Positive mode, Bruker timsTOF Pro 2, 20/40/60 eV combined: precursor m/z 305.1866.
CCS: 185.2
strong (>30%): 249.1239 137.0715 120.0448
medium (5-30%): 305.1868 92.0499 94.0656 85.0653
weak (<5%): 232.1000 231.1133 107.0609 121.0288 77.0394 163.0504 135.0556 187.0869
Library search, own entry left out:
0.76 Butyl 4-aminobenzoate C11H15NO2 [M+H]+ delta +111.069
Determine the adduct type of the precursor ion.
[M+H]+
Formulas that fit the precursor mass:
C17H24N2O3 (+2.1 ppm), C12H25ClN6O (+4.9 ppm), C15H21FN6 (-6.1 ppm), C10H21FN8O2 (+7.1 ppm), C12H22F2N6O (-9.8 ppm); 15 CHNOPSFCl formulas within 10 ppm
Composition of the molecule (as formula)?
C17H24N2O3
From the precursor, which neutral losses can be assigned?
C4H8 (butene) to 249.1239
In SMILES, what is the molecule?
CC(C)(C)NC(=O)c1ccc(NC(=O)C2CCOCC2)cc1
